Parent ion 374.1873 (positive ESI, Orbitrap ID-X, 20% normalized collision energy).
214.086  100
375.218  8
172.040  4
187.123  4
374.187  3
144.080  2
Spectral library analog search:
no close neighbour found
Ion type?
[M+H]+
Exact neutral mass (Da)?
373.1790
Anyone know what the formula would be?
C23H23N3O2
The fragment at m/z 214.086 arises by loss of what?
C10H12N2
Substructures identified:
amide; benzene ring; pyridine; indole
What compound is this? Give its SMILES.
CC(C)n1cc(C(=O)NCCc2c[nH]c3ccccc23)c2ccccc2c1=O
